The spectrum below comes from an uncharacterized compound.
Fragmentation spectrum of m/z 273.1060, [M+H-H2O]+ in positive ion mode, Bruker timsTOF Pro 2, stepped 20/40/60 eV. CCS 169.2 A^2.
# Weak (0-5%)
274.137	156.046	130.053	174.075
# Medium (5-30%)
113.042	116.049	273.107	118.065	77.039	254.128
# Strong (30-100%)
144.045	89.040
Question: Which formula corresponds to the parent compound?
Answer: C15H18N2O2S
Question: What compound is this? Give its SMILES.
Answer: O=C(NCC1(O)CCSCC1)c1cc2ccccc2[nH]1
